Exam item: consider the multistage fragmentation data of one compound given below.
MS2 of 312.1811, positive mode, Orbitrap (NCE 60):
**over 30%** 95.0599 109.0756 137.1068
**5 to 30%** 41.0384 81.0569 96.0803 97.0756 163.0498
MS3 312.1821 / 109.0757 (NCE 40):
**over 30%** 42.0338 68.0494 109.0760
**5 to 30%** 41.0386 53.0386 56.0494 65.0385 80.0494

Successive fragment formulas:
C17H22N5O+, minus C11H13N3O gives C6H9N2+
adduct: [M+H]+
formula: C17H21N5O
smiles: c1cccc2nc(C(=O)N(C)Cc3cc(C)nn3CCC)cn12
